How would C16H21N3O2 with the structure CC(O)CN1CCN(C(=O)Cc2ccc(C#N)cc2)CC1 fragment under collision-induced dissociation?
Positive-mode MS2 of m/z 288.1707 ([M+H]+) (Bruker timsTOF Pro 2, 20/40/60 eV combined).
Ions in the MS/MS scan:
strong (>30%): 116.050 288.171
medium (5-30%): 89.039 145.134 213.103 245.129 270.160
